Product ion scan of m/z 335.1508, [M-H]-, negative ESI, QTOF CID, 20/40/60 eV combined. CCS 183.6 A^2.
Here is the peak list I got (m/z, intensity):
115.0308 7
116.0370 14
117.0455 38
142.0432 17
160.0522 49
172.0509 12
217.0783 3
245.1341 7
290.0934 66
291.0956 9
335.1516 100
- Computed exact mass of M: 336.1586
- Proposed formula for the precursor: C19H19N4O2-
- Which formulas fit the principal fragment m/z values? 290.0934 C17H12N3O2-, 172.0509 C9H6N3O-, 160.0522 C8H6N3O-, 117.0455 C7H5N2-, 116.0370 C7H4N2-
- Which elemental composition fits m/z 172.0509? C9H6N3O-
- Which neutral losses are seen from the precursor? C2H7N (dimethylamine or ethylamine) to 290.0934
- Molecular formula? C19H20N4O2
- Rings/DBs: 12
- Groups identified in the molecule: amide, benzene ring, pyrazole
- Please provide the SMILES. CN(C)C(=O)C(Cc1ccccc1)NC(=O)c1cccc2cn[nH]c12
